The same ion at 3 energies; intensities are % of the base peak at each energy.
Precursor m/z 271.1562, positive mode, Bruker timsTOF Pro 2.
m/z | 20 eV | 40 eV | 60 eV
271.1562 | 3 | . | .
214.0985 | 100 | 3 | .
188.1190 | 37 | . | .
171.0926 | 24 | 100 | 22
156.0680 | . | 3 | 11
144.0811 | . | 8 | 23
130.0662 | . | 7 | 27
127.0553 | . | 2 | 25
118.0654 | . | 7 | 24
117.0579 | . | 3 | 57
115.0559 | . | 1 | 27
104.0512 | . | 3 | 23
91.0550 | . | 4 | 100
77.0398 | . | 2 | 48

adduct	[M+H]+
fragments	214.0985 C12H12N3O+, 188.1190 C11H14N3+, 171.0926 C11H11N2+, 156.0680 C10H8N2+, 77.0398 C6H5+
formula	C15H18N4O
smiles	O=C(NCCc1ccn(-c2ccccc2)n1)NC1CC1
